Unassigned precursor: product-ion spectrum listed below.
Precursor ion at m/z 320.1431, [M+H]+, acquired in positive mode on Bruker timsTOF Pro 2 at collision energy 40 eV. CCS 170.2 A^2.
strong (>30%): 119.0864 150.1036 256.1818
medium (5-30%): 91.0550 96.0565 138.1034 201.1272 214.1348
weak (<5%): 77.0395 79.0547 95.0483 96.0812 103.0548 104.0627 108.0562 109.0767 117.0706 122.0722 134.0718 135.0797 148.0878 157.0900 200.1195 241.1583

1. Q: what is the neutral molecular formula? C16H21N3O2S
2. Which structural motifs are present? benzene ring
3. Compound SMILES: n1nc(S(=O)(=O)Cc2ccc(C)c(C)c2)n2c1CCCCC2
4. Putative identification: 3-[(3,4-dimethylphenyl)methanesulfonyl]-5H,6H,7H,8H,9H-[1,2,4]triazolo[4,3-a]azepine
